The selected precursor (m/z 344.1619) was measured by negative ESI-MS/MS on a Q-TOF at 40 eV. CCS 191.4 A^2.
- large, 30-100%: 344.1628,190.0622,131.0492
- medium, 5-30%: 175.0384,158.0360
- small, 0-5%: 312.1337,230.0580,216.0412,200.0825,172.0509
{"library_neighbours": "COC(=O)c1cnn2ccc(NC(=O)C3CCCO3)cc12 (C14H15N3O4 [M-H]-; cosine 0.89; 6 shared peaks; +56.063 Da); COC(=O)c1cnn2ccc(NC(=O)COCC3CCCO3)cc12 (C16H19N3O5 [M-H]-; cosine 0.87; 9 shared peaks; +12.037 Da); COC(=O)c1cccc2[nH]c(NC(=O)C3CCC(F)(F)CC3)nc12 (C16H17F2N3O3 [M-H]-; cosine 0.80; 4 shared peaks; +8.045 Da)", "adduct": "[M-H]-", "neutral_mass": "345.1689", "formula": "C18H23N3O4", "precursor_ion": "C18H22N3O4-", "rdbe": "9", "smiles": "CCC1CC(CC(=O)Nc2ccn3ncc(C(=O)OC)c3c2)CCO1"}
